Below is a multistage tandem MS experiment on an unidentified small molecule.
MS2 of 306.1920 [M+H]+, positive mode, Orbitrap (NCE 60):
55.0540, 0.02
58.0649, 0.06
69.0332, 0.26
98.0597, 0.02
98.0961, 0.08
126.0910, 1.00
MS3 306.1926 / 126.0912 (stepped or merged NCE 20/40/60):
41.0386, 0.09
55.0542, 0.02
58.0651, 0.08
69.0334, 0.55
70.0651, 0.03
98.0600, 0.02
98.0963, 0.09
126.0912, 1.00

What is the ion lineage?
C15H24N5O2+, minus C8H12N4O gives C7H12NO+
formula	C15H23N5O2
smiles	CCC(C(=O)N1CC(n2nc(C)nc2C)C1)N1CCCC1=O
